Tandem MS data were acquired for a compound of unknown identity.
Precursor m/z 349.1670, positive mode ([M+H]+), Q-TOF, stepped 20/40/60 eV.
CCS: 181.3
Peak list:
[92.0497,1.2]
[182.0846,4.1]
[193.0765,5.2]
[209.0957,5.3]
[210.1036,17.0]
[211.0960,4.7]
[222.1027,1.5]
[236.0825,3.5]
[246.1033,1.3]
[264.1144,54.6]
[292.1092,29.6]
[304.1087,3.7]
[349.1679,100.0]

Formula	C20H20N4O2
Smiles	n1c(-c2cccc(NC(=O)C3CC(=O)N(CC)C3)c2)[nH]c2ccccc12
Name	N-[3-(1H-1,3-benzodiazol-2-yl)phenyl]-1-ethyl-5-oxopyrrolidine-3-carboxamide
